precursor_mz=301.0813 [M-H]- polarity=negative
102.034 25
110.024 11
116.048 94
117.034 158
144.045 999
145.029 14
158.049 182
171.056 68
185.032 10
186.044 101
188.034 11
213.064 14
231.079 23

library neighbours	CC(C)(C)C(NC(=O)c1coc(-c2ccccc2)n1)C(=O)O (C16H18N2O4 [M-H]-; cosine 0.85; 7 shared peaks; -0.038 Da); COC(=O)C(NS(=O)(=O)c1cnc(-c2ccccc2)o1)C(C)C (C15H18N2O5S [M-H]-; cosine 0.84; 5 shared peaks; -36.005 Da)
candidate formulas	C9H15N6O4P (-2.2 ppm), C13H16F2N2O2S (-4.9 ppm), C15H14N2O5 (-5.6 ppm), C10H14N4O7 (+7.7 ppm), C16H18N2S2 (-8.5 ppm); 51 CHNOPSFCl formulas within 10 ppm
formula	C15H14N2O5
fragments	186.044 C10H6N2O2-; 171.056 C10H7N2O-; 158.049 C9H6N2O-; 144.045 C9H6NO-
smiles	O=C(O)C1CN(C(=O)c2coc(-c3ccccc3)n2)CCO1
instrument	Bruker timsTOF Pro 2
collision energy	40 eV
ccs	174.7
